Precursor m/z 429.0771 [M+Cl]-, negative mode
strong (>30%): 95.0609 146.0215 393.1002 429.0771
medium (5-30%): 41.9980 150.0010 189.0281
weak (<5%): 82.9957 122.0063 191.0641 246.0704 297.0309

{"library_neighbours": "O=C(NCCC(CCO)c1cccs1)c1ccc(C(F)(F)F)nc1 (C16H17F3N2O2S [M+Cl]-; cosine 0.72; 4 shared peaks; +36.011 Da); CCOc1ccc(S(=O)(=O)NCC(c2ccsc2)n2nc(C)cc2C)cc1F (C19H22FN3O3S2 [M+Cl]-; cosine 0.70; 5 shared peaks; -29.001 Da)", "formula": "C18H17F3N4OS", "fragments": "393.1002 C18H16F3N4OS-, 189.0281 C7H4F3N2O-, 95.0609 C5H7N2-, 41.9980 CNO-", "smiles": "Cc1cc(C)n(C(CNC(=O)c2ccc(C(F)(F)F)nc2)c2ccsc2)n1", "instrument": "Orbitrap ID-X, MSn scans merged into one pseudo-MS2", "collision_energy": "merged NCE 15/20/40/60"}
